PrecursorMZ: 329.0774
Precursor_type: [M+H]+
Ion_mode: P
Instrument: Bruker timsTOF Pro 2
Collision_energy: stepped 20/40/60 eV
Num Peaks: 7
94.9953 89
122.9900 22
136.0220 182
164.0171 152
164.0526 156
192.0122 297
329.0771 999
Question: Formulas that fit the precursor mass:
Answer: C14H14F2N2O3S (+2.5 ppm), C9H10ClFN10O (-3.2 ppm), C8H17ClN6O4S (-5.9 ppm); 95 CHNOPSFCl formulas within 10 ppm
Question: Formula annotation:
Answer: C14H14F2N2O3S
Question: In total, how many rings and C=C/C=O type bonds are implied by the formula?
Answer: 8
Question: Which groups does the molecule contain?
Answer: amide; alcohol; pyrrolidine; furan; thiazole
Question: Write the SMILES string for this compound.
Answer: C1CC(O)(C(F)F)CN1C(=O)c1coc(-c2csc(C)n2)c1
